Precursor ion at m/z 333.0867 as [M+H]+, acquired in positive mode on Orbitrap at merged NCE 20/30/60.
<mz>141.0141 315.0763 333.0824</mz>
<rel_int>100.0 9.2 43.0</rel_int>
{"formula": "C17H14F2N2OS", "fragments": "315.0763 C17H13F2N2S+, 141.0141 C7H3F2O+", "neutral_losses": "H2O (water) to 315.0763", "smiles": "CC1CCc2sc(NC(=O)c3c(F)cccc3F)c(C#N)c2C1"}
